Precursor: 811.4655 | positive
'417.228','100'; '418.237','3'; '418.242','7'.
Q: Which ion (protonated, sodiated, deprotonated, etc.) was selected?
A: [2M+Na]+
Q: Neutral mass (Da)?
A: 394.2369
Q: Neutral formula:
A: C23H30N4O2
Q: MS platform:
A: Bruker timsTOF Pro 2
Q: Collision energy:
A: 20 eV
